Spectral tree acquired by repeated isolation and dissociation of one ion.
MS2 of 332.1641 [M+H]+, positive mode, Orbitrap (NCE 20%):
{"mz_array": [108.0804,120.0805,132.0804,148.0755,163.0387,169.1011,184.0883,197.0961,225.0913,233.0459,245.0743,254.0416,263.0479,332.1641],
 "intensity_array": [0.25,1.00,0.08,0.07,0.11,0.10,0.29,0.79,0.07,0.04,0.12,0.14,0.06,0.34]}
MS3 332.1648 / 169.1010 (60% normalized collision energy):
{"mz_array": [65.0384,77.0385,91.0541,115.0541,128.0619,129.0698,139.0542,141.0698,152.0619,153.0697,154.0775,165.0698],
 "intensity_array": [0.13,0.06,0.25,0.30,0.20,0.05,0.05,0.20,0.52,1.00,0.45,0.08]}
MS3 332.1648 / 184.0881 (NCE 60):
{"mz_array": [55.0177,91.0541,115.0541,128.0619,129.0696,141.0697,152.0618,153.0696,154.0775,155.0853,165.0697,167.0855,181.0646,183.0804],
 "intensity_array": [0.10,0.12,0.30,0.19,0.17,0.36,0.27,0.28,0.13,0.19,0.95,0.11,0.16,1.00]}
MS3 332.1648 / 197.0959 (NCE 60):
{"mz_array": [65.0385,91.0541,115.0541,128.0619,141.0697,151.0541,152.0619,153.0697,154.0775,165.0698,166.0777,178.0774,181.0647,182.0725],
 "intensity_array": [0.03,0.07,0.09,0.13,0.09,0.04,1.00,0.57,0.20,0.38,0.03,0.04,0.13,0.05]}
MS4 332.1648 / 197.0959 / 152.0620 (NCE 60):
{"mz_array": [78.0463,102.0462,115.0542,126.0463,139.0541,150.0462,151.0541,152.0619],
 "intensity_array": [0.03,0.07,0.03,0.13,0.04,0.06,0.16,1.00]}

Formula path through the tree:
C22H22NO2+, minus C9H9NO2 gives C13H13+
C22H22NO2+, minus C9H10NO gives C13H12O+
C22H22NO2+, minus C8H9NO gives C14H13O+, minus C2H5O gives C12H8+
{"formula": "C22H21NO2", "smiles": "Cc1ccc(-c2ccc(OCC(=O)Nc3cccc(C)c3)cc2)cc1"}
